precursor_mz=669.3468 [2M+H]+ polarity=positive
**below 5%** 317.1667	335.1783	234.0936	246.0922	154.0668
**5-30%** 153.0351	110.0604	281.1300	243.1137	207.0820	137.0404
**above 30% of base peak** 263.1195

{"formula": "C18H23FN2O3", "fragments": "263.1195 C14H16FN2O2+, 153.0351 C8H6FO2+, 110.0604 C6H8NO+", "groups": "amide, lactam, benzene ring, aryl fluoride", "smiles": "O=C1CCC(CCNC(=O)c2ccc(F)c(COCC3CC3)c2)N1", "instrument": "Bruker timsTOF Pro 2", "collision_energy": "60 eV", "ccs": "237.4"}
